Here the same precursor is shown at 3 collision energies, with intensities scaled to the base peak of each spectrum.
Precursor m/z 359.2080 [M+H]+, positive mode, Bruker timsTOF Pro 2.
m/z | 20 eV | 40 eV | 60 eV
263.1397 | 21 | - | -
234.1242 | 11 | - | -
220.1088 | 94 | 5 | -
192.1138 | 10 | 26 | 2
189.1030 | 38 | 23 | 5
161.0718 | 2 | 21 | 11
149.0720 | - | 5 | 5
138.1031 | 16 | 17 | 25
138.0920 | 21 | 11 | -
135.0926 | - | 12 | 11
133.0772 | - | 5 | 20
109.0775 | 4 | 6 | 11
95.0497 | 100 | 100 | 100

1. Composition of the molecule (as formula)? C19H26N4O3
2. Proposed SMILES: CCN(Cc1occc1C)C(=O)C1CC(=O)N(C)C1c1cnn(C)c1C
